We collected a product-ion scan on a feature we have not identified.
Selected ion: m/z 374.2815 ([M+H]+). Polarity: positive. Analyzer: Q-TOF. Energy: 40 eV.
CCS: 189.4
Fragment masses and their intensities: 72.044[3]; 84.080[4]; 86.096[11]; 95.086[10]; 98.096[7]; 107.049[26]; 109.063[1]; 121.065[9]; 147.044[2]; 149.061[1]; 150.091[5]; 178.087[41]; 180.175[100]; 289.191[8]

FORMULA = C22H35N3O2
SMILES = CNC(=O)COc1ccccc1CNCC1(N2CCCCC2)CCCCC1
